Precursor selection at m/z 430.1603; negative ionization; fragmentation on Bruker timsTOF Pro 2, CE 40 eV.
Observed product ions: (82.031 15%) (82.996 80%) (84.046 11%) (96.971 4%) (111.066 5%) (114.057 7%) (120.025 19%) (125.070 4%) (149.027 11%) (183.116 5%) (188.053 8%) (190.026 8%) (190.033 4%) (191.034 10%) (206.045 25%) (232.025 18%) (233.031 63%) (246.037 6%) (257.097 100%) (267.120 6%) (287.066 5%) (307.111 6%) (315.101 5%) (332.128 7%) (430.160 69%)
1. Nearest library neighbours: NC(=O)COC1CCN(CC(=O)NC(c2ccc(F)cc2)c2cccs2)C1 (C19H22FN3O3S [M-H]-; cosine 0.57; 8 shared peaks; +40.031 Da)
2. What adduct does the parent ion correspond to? [M-H]-
3. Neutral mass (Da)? 431.1679
4. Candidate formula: C22H26FN3O3S
5. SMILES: O=C(CN1CCN(C(=O)C2CCCO2)CC1)NC(c1ccc(F)cc1)c1cccs1
6. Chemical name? N-[(4-fluorophenyl)(thiophen-2-yl)methyl]-2-[4-(oxolane-2-carbonyl)piperazin-1-yl]acetamide
